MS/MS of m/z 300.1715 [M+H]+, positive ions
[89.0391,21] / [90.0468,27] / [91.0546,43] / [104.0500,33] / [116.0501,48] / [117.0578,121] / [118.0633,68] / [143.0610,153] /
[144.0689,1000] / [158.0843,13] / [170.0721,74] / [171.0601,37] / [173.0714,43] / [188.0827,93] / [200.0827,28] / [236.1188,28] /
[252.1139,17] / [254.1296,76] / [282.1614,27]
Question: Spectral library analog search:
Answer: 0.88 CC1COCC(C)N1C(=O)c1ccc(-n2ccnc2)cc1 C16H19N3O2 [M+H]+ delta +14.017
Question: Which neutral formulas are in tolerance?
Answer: C17H21N3O2 (+2.8 ppm), C11H23F2N3O4 (-4.8 ppm), C10H26FN5S2 (+9.6 ppm); 21 CHNOPSFCl formulas within 10 ppm
Question: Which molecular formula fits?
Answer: C17H21N3O2
Question: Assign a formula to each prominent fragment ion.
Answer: 254.1296 C15H16N3O+, 188.0827 C10H10N3O+, 170.0721 C10H8N3+, 144.0689 C9H8N2+, 143.0610 C9H7N2+, 117.0578 C8H7N+, 116.0501 C8H6N+, 91.0546 C7H7+
Question: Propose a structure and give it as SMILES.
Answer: O=C(NCC1(O)CCCCC1)c1ccc(-n2ccnc2)cc1
Question: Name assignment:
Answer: N-[(1-hydroxycyclohexyl)methyl]-4-(1H-imidazol-1-yl)benzamide
Question: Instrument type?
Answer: Bruker timsTOF Pro 2
Question: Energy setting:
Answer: 60 eV
Question: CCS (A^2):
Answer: 185.3
